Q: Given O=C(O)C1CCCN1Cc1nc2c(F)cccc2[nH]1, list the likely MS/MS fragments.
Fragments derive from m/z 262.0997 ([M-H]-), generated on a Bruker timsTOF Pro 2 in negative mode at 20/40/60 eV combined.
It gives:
> 262.0998   69
> 218.1104   11
> 190.0789   78
> 160.0308   2
> 148.0448   100
> 135.0364   7
> 114.0557   12
